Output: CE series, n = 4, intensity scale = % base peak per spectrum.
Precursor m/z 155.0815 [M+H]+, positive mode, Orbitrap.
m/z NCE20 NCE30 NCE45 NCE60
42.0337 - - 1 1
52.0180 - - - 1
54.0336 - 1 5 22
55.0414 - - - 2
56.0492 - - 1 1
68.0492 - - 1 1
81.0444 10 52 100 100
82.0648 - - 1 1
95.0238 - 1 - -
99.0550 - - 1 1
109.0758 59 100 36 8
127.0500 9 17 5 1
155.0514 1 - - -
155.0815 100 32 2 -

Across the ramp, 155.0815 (C7H11N2O2+) is the base peak at the low end and 81.0444 (C4H5N2+) at the high end.
FRAGMENTS: 127.0500 C5H7N2O2+; 109.0758 C6H9N2+; 81.0444 C4H5N2+
FORMULA: C7H10N2O2
SMILES: CCn1cc(CC(=O)O)cn1
